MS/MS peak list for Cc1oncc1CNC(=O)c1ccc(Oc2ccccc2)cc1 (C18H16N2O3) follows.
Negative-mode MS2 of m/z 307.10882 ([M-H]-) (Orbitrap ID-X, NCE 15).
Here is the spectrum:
strong (>30%): 82.02916 [C4H4NO-] 212.07065 [C13H10NO2-]
medium (5-30%): 41.99800 [CNO-] 94.02914 [C5H4NO-]
weak (<5%): 307.10791 [C18H15N2O3-]
